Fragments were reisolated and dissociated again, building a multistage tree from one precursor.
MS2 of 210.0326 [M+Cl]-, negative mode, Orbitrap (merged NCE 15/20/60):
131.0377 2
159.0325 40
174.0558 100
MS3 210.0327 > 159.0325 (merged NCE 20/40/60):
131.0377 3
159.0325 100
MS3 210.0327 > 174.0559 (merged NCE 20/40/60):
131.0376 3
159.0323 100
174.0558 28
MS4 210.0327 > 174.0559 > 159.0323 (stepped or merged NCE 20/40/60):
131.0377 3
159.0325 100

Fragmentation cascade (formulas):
C10H9ClNO2- -(CH4Cl)-> C9H5NO2-
C10H9ClNO2- -(ClH)-> C10H8NO2- -(CH3)-> C9H5NO2-
formula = C10H9NO2
smiles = COc1c[nH]c(=O)c2ccccc12
name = 4-methoxy-2h-isoquinolin-1-one
